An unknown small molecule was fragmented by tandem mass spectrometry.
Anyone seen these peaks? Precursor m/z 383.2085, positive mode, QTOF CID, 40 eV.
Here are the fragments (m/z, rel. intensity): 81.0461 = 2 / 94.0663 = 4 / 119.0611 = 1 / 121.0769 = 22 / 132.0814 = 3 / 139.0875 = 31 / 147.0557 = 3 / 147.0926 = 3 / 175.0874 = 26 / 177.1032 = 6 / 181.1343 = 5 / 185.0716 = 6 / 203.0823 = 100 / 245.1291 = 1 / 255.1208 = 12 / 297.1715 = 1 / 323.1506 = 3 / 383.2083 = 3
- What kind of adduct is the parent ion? [M+H]+
- Which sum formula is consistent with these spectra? C21H26N4O3
- Can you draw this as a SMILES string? C1COC(c2cnn(C(C)C)c2)C1C(=O)Nc1ccc2c(c1)CCCC(=O)N2
